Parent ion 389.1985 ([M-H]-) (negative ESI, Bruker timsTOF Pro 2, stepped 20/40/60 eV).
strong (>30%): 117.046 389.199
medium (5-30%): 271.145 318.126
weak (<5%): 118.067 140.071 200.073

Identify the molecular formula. C23H26N4O2. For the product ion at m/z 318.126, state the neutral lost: C4H9N. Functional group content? amide, lactam, benzene ring, imidazole. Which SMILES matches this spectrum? CC(C)N1CC(C(=O)NCc2ccc(Cn3cnc4ccccc43)cc2)CC1=O. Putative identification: N-({4-[(1H-1,3-benzodiazol-1-yl)methyl]phenyl}methyl)-5-oxo-1-(propan-2-yl)pyrrolidine-3-carboxamide.
